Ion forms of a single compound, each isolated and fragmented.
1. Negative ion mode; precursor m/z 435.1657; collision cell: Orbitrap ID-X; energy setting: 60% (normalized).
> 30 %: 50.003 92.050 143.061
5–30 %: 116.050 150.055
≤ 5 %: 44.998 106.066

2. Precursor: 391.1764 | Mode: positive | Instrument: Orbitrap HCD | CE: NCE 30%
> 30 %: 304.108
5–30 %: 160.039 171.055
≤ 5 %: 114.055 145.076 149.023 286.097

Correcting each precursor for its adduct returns 390.1675 from 435.1657 as [M+HCOO]-, 390.1691 from 391.1764 as [M+H]+.
Formula	C22H22N4O3
Fragments	from the [M+HCOO]- precursor, 143.061 C9H7N2-, 116.050 C8H6N-, 106.066 C7H8N-, 50.003 C3N-
Smiles	Cc1c(NC(=O)c2cnn(-c3ccccc3)c2)cccc1C(=O)N1CCOCC1
